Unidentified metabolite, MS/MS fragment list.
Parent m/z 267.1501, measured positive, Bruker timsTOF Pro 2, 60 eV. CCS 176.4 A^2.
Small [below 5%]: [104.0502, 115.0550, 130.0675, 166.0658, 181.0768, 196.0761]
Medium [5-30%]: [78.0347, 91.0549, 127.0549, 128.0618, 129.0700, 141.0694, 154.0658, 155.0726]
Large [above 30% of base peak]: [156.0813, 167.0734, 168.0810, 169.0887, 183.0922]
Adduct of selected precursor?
[M+H]+
How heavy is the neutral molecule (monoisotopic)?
266.1419
Precursor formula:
C17H19N2O+
Q: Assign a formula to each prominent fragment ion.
183.0922 C12H11N2+; 169.0887 C12H11N+; 168.0810 C12H10N+; 167.0734 C12H9N+; 156.0813 C11H10N+; 155.0726 C11H9N+; 154.0658 C11H8N+; 78.0347 C5H4N+
Which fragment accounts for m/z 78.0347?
C5H4N+
Precursor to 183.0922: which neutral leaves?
C5H8O
Are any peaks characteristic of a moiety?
91.0549 = benzyl/tropylium
What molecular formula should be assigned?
C17H18N2O
Calculate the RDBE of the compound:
10
What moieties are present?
amide, benzene ring, pyridine
Give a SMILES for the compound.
C=CCCC(=O)NCc1ccc(-c2cccnc2)cc1
